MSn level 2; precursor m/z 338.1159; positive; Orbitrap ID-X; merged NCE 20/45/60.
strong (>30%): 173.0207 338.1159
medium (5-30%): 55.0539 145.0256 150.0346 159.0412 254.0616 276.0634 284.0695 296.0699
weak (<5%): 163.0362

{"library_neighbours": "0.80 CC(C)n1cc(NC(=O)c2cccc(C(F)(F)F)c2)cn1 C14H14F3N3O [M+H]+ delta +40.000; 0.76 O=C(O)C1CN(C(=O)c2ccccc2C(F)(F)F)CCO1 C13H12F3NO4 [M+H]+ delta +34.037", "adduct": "[M+H]+", "formula": "C18H15F4NO", "fragments": "296.0699 C15H10F4NO+, 173.0207 C8H4F3O+, 150.0346 C8H5FNO+", "name": "(6-fluoro-2-methyl-3,4-dihydroquinolin-1(2H)-yl)[3-(trifluoromethyl)phenyl]methanone", "smiles": "CC1CCc2cc(F)ccc2N1C(=O)c1cccc(C(F)(F)F)c1"}
